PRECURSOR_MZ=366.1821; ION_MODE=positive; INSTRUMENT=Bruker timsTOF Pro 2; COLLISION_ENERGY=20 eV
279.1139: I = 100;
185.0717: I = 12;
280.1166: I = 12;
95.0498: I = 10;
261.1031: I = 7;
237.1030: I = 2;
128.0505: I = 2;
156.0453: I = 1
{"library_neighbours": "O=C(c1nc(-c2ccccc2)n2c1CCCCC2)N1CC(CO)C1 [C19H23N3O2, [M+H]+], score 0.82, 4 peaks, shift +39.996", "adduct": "[M+H]+", "candidate_formulas": "C12H25FN7O3P (+2.1 ppm), C21H23N3O3 (+2.4 ppm), C13H27F4N3O2S (-3.3 ppm); 54 CHNOPSFCl formulas within 10 ppm", "formula": "C21H23N3O3", "precursor_ion": "C21H24N3O3+", "fragments": "279.1139 C17H15N2O2+, 261.1031 C17H13N2O+, 185.0717 C11H9N2O+, 95.0498 C6H7O+", "neutral_losses": "C4H9NO (morpholine) to 279.1139", "smiles": "Cc1ccc(C(CNC(=O)c2ccc3ccccc3n2)N2CCOCC2)o1"}
